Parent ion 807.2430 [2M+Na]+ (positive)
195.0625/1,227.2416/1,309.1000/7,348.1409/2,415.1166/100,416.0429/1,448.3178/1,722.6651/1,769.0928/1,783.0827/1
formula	C16H20N6O4S
precursor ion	C32H40N12NaO8S2+
smiles	C1(c2nc(C)no2)CC(OC)CN1S(=O)(=O)c1cnc2c(c1)c(C)nn2C
instrument	Bruker timsTOF Pro 2
collision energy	60 eV
ccs	270.6
